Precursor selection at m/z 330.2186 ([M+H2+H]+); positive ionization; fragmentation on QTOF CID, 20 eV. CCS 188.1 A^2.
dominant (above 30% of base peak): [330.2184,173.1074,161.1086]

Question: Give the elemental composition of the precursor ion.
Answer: C19H28N3O2+
Question: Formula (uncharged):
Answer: C19H25N3O2
Question: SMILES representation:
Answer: C1CC(C(=O)OC)CCC1NCc1nc2ccccc2n1C1CC1
